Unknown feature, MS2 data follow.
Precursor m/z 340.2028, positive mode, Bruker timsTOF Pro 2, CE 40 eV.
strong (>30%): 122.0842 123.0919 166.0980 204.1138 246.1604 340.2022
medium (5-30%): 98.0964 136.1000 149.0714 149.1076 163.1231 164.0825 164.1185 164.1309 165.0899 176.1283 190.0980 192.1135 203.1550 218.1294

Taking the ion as [M+H]+, the neutral mass is 340.2028 - 1.0073 = 339.1955 Da.
Q: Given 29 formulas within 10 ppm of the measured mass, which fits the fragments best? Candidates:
C17H26FN3O3 -0.9 ppm, 100%
C20H25N3O2 +2.5 ppm, 98%
C15H26ClN7 +5.0 ppm, 98%
Peak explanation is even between C20H25N3O2 and C17H26FN3O3. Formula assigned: C20H25N3O2 (+2.5 ppm, RDBE 10).
Taking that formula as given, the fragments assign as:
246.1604 C14H20N3O+, loss of C6H6O
204.1138 C11H14N3O+, loss of C9H12O
166.0980 C8H12N3O+, loss of C12H14O
123.0919 C7H11N2+, loss of C13H15NO2
122.0842 C7H10N2+, loss of C13H16NO2
Possible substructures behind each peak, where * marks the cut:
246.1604 *C1CCC(NC(=O)c2cnc3n2CCCC3)CC1
166.0980 *NC(=O)c1cnc2n1CCCC2
123.0919 *c1cnc2n1CCCC2
122.0842 *c1cnc2n1CCCC2
This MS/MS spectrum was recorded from O=C(NC1CCC(Oc2ccccc2)CC1)c1cnc2n1CCCC2, which has the formula C20H25N3O2.
